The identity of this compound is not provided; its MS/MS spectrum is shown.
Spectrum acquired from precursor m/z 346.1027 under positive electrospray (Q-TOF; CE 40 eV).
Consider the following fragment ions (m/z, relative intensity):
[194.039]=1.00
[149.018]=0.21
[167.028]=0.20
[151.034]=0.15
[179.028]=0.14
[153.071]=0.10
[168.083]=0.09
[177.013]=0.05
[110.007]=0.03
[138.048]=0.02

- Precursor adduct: [M+H]+
- Mass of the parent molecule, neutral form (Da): 345.0947
- Give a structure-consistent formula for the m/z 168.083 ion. C9H11FNO+
- Which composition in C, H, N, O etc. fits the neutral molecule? C17H16FN3O2S
- Determine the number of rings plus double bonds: 11
- Which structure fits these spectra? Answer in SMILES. COc1cc(C(C)NC(=O)c2cnc3snc(C)c3c2)ccc1F
